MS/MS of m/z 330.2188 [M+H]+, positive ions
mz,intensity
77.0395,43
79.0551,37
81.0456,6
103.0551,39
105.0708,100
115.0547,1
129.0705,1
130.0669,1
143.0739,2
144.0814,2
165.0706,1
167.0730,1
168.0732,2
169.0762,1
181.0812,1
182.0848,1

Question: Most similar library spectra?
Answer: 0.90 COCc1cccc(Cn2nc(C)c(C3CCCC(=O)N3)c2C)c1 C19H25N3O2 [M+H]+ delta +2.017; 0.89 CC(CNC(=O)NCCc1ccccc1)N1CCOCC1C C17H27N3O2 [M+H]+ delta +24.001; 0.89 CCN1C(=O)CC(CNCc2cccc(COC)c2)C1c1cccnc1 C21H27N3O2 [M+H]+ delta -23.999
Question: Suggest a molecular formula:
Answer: C19H27N3O2
Question: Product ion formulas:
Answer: 105.0708 C8H9+, 103.0551 C8H7+, 81.0456 C4H5N2+, 79.0551 C6H7+, 77.0395 C6H5+
Question: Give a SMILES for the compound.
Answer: COCc1cccc(CNC2CCOC2c2ccnn2C(C)C)c1
Question: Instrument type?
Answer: Bruker timsTOF Pro 2
Question: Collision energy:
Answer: 60 eV
Question: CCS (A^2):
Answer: 185.5
